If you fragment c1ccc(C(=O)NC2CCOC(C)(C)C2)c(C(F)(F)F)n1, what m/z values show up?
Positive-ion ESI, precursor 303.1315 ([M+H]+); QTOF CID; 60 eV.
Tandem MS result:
strong (>30%): 146.0219 [C6H3F3N+] 96.0245
medium (5-30%): 103.0293 [C6H3N2+] 131.0248 174.0162 [C7H3F3NO+] 95.0865 [C7H11+]
weak (<5%): 76.0182 [C5H2N+] 128.0311 [C6H4F2N+] 78.0341 [C5H4N+] 93.0692 [C7H9+]
CCS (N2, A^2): 157.9
